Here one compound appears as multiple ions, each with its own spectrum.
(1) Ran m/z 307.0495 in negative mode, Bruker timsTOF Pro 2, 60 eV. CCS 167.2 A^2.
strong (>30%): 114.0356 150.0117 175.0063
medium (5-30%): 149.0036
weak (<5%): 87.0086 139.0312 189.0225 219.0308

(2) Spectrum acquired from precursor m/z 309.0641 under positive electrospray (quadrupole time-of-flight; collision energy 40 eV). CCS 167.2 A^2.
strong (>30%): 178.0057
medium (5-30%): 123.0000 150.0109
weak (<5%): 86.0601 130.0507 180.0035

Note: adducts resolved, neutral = 308.0568 from 307.0495 as [M-H]-; 308.0568 from 309.0641 as [M+H]+.
Candidate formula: C14H13ClN2O4
What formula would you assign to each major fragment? from the [M-H]- precursor, 175.0063 C9H4ClN2-, 150.0117 C8H5ClN-, 149.0036 C8H4ClN-, 114.0356 C8H4N-
What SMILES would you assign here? O=C(O)C1CN(C(=O)c2cc3cc(Cl)ccc3[nH]2)CCO1
